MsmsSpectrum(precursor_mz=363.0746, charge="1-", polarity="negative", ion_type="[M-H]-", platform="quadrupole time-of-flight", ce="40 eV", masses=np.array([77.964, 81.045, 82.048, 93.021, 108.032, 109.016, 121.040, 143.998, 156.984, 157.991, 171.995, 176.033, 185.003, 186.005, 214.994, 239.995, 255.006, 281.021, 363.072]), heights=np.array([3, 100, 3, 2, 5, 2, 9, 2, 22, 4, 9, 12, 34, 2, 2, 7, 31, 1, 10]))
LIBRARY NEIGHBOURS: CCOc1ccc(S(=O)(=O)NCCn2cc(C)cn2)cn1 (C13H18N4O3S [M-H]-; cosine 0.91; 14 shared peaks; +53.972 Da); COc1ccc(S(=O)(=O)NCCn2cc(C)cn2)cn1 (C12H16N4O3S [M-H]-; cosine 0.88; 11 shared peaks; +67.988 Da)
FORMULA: C13H15F3N4O3S
FRAGMENTS: 255.006 C7H6F3N2O3S-; 185.003 C6H5N2O3S-; 81.045 C4H5N2-
GROUPS: sulfonamide; pyridine; pyrazole; trifluoromethyl
SMILES: Cc1cnn(CCNS(=O)(=O)c2ccc(OCC(F)(F)F)nc2)c1
NAME: N-[2-(4-methyl-1H-pyrazol-1-yl)ethyl]-6-(2,2,2-trifluoroethoxy)pyridine-3-sulfonamide
